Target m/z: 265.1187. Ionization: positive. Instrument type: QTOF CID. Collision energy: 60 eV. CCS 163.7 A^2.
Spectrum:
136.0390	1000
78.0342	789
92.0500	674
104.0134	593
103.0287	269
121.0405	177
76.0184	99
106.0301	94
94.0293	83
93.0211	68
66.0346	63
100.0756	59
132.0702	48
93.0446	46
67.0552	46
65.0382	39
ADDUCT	[M+H]+
FORMULA	C13H16N2O4
RDBE	7
GROUPS	ester; amide; methoxy; pyridine
SMILES	COC(=O)c1cccc(C(=O)NC2CCOCC2)n1
